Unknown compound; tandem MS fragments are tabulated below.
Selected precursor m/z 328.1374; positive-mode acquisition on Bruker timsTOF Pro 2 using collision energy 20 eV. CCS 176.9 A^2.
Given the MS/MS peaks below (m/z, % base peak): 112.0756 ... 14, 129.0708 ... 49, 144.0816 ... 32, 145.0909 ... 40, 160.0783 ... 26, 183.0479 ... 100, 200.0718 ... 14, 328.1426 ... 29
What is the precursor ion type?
[M+H-H2O]+
Formula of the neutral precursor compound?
C19H23NO3S
Suggested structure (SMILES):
c1cc(C(C)C)ccc1S(=O)(=O)N1CC(O)CC1c1ccccc1
